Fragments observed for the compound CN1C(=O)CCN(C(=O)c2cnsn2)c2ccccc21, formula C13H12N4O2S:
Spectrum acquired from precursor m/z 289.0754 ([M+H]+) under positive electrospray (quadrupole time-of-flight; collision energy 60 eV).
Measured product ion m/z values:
<peaks>
133.077 / 100 "C8H9N2+"
158.072 / 99
112.981 / 27 "C3HN2OS+"
85.970 / 21
92.050 / 15 "C6H6N+"
107.061 / 14
131.061 / 12 "C8H7N2+"
119.060 / 8 "C7H7N2+"
190.044 / 8 "C9H8N3S+"
122.084 / 7 "C7H10N2+"
84.986 / 5 "C2HN2S+"
143.048 / 5 "C10H7O+"
</peaks>
